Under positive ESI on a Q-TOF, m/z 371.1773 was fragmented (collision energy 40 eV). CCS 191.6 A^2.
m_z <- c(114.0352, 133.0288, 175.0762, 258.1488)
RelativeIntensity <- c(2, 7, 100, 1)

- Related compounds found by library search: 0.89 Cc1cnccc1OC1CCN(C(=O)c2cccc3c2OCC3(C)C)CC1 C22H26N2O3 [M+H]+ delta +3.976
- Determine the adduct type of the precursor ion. [M+H]+
- Top-ranked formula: C21H23FN2O3
- Canonical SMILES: CC1(C)COc2c(C(=O)N3CCC(Oc4ncccc4F)CC3)cccc21
